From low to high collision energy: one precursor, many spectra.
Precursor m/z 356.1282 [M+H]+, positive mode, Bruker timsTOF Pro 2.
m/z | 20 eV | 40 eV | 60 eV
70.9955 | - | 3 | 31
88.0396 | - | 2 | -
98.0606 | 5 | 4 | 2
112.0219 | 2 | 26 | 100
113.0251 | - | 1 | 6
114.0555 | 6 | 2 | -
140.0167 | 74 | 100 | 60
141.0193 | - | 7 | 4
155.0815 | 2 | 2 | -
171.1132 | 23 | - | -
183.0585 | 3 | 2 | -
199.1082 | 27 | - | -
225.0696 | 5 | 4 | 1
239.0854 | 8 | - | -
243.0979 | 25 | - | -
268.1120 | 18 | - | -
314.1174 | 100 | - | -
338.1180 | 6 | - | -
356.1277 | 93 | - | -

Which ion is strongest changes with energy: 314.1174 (C13H20N3O4S+) at the low end, 112.0219 (C5H6NS+) at the high end.
- Which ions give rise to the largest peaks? 314.1174 C13H20N3O4S+; 268.1120 C12H18N3O2S+; 243.0979 C10H15N2O5+; 199.1082 C9H15N2O3+; 171.1132 C8H15N2O2+; 140.0167 C6H6NOS+; 112.0219 C5H6NS+
- Provide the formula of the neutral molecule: C15H21N3O5S
- Structure, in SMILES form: CC(=O)N(CC(=O)O)CC1CN(C(=O)c2sc(C)nc2C)CCO1
- Compound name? 2-(N-{[4-(2,4-dimethyl-1,3-thiazole-5-carbonyl)morpholin-2-yl]methyl}acetamido)acetic acid
